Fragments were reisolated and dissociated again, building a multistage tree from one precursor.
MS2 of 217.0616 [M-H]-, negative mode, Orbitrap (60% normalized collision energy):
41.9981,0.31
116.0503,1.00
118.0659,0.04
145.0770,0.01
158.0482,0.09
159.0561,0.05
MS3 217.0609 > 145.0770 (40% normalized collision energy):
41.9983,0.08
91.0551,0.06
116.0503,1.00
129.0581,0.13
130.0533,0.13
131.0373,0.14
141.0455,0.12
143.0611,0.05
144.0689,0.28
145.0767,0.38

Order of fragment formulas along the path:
C11H9N2O3- -(C2O3)-> C9H9N2-
Q: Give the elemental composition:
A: C11H10N2O3
Q: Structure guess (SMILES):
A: Cc1cccc2c(=O)n(CC(=O)O)cnc12
